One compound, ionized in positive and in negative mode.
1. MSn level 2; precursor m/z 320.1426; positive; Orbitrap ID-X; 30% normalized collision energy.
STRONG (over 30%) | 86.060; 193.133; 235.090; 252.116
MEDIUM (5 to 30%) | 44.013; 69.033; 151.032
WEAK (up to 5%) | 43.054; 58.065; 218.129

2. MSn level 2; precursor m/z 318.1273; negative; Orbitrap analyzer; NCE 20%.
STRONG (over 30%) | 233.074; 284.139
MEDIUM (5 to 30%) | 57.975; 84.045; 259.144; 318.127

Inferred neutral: 319.1353 from 320.1426 as [M+H]+, 319.1346 from 318.1273 as [M-H]-
1. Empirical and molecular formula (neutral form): C16H21N3O2S
2. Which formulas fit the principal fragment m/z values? from the [M+H]+ precursor, 252.116 C12H18N3OS+; 235.090 C12H15N2OS+; 193.133 C11H17N2O+; 86.060 C4H8NO+; 69.033 C4H5O+
3. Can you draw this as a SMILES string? O=C(CC(C)C)Nc1ccc(NC(=S)NC(=O)C2CC2)cc1
